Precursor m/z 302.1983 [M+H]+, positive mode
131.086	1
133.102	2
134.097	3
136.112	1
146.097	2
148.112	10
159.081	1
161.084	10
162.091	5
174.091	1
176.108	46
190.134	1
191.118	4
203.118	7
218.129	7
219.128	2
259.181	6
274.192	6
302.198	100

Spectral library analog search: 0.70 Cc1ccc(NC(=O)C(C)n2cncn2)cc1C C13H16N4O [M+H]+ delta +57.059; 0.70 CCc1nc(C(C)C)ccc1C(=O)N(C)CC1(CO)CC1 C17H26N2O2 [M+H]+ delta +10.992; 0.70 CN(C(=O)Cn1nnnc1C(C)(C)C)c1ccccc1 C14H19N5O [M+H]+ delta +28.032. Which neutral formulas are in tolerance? C8H25ClFN9 (+1.6 ppm), C16H23N5O (+2.5 ppm), C10H25F2N5O3 (-5.1 ppm); 10 CHNOPSFCl formulas within 10 ppm. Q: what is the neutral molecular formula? C16H23N5O. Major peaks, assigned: 176.108 C11H14NO+; 162.091 C10H12NO+; 148.112 C10H14N+. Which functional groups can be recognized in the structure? amide; benzene ring. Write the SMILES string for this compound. Cc1cc(C)c(NC(=O)Cn2nnnc2C(C)(C)C)c(C)c1. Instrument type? Bruker timsTOF Pro 2. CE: 20 eV. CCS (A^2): 179.6.
